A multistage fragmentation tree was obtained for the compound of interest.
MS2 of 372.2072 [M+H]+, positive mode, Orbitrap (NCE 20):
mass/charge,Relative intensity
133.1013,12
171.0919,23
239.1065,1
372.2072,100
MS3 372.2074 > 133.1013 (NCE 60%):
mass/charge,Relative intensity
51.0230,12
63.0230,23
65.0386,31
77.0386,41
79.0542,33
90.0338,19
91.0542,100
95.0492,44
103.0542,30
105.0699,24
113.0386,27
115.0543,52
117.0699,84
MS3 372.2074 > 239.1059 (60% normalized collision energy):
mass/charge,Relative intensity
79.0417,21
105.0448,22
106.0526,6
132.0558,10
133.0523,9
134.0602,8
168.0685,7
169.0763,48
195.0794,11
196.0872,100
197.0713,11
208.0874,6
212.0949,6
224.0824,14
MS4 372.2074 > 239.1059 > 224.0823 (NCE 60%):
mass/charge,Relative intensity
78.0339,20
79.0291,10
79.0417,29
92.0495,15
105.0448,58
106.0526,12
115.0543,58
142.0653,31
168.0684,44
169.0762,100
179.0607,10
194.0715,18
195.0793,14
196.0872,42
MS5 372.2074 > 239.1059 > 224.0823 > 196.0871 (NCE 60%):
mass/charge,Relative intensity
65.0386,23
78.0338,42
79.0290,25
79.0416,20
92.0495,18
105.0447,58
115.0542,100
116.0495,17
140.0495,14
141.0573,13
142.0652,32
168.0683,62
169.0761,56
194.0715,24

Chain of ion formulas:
C24H26N3O+ -(C14H13N3O)-> C10H13+
C24H26N3O+ -(C10H13)-> C14H13N3O+ -(CH3)-> C13H10N3O+ -(CO)-> C12H10N3+
Formula: C24H25N3O
Smiles: c1(C(C)C)ccc(CNc2ccc3c(c2)ncn3-c2ccc(OC)cc2)cc1
